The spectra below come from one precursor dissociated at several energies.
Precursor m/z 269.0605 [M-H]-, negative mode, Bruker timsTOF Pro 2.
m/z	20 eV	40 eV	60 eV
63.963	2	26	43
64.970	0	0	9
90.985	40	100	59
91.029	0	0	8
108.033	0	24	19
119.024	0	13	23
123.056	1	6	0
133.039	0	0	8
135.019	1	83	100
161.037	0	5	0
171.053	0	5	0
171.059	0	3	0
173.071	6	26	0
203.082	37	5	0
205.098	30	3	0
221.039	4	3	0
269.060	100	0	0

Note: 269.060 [C11H13N2O4S-] is the top peak at low CE, replaced by 135.019 [C6H3N2O2-] once the energy is high.
Q: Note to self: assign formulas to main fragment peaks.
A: 205.098 C11H13N2O2-, 203.082 C11H11N2O2-, 173.071 C10H9N2O-, 135.019 C6H3N2O2-, 119.024 C6H3N2O-, 108.033 C5H4N2O-, 90.985 C2H3O2S-, 63.963 O2S-
Q: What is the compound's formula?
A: C11H14N2O4S
Q: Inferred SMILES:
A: COc1ncccc1NC(=O)C1CCS(=O)(=O)C1
Q: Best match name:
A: N-(2-methoxypyridin-3-yl)-1,1-dioxo-1lambda6-thiolane-3-carboxamide
